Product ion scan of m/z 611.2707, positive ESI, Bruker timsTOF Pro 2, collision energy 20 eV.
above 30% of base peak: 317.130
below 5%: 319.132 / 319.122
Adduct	[2M+Na]+
Formula	C15H22N2O2S
Rdbe	6
